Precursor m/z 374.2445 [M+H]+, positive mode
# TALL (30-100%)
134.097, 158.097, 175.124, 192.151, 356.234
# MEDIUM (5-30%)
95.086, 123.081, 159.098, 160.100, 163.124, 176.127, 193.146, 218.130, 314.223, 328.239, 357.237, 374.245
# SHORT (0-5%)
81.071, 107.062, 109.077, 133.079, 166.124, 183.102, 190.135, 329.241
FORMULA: C21H31N3O3
SMILES: C(=O)(O)CC1(CC(=O)N2CCc3nc(C(C)(C)C)ncc3C2)CCCCC1
NAME: 2-[1-(2-{2-tert-butyl-5H,6H,7H,8H-pyrido[4,3-d]pyrimidin-6-yl}-2-oxoethyl)cyclohexyl]acetic acid
INSTRUMENT: Bruker timsTOF Pro 2
COLLISION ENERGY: 40 eV
CCS: 194.5
